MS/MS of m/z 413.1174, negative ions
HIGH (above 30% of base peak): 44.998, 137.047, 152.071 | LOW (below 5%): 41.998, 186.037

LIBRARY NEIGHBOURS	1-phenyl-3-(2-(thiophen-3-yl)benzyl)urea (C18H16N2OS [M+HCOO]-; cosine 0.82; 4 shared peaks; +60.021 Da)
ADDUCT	[M+HCOO]-
CANDIDATE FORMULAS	C20H20N2O3S (-0.7 ppm), C14H25ClF4O2S (-2.2 ppm), C13H23ClFN4O3P (+3.2 ppm); 55 CHNOPSFCl formulas within 5 ppm
FORMULA	C20H20N2O3S
SMILES	COc1cc(NC(=O)NCc2ccccc2-c2ccsc2)cc(OC)c1
INSTRUMENT	Orbitrap ID-X
COLLISION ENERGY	NCE 60%
